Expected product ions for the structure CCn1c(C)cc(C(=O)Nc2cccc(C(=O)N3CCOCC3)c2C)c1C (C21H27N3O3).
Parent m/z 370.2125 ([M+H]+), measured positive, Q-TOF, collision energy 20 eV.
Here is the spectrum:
124.1127; 100 C8H14N+,
150.0919; 18 C9H12NO+,
283.1450; 47 C17H19N2O2+,
370.2136; 87 C21H28N3O3+
